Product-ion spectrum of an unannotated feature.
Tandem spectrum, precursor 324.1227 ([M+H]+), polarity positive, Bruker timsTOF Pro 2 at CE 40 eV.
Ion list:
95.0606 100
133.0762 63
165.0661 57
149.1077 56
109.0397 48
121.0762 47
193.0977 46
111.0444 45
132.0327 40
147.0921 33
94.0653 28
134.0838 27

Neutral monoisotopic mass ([M+H]+): 324.1227 - 1.0073 = 323.1154 Da
formula_candidates=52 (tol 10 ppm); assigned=C14H18ClN5O2; error=+1.6 ppm; rdbe=8
Main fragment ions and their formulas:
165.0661 C8H9N2O2+, loss of C6H10ClN3
149.1077 C9H13N2+, loss of C5H6ClN3O2
133.0762 C8H9N2+, loss of C6H10ClN3O2
109.0397 C5H5N2O+, loss of C9H14ClN3O
95.0606 C5H7N2+, loss of C9H12ClN3O2
Structural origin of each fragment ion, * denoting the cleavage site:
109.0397 *OC(*)c1ccnn1C
95.0606 *C(*)c1ccnn1C
This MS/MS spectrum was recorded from Cc1n[nH]c(NC(=O)C2CCCOC2c2ccnn2C)c1Cl, which has the formula C14H18ClN5O2.
